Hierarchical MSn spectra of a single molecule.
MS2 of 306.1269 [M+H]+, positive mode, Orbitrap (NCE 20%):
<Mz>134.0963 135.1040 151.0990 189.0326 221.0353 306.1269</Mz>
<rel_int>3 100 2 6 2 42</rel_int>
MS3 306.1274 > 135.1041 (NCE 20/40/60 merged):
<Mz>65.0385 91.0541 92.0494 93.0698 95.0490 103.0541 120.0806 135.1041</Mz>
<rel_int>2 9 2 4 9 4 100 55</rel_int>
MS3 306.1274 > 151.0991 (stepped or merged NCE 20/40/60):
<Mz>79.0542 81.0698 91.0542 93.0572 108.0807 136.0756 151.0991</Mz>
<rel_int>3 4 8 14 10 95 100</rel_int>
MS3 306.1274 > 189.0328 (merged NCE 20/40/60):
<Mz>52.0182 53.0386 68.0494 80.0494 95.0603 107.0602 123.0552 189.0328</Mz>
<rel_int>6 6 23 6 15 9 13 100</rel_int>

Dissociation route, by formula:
C15H20N3O2S+ -(C6H7N2O2S)-> C9H13N+
Write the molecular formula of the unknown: C15H19N3O2S
Suggested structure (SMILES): CCc1cccc(C)c1NS(=O)(=O)c1cnc2n1CCC2
